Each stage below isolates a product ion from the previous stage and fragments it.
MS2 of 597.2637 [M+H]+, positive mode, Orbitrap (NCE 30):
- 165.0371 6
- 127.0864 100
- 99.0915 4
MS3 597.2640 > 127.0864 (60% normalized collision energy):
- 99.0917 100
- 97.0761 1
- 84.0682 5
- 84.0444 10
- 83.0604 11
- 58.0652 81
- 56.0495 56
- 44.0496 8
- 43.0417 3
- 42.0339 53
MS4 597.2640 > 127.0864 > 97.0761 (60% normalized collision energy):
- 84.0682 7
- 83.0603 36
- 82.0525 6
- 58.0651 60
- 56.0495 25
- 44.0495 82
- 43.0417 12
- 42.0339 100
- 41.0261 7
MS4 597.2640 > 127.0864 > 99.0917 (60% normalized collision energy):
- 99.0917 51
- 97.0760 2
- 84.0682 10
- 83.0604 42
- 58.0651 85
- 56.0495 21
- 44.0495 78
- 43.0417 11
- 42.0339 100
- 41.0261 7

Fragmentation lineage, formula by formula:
C33H37N6O3S+ -(C27H26N4O2S)-> C6H11N2O+ -(CH2O)-> C5H9N2+
C33H37N6O3S+ -(C27H26N4O2S)-> C6H11N2O+ -(CO)-> C5H11N2+
{"formula": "C33H36N6O3S", "smiles": "Cc1c(NC(=O)c2cc3c(s2)CCCC3)cccc1-c1cn(C)c(=O)c(Nc2ccc(C3C(=O)N(C)CCN3C)cc2)n1"}
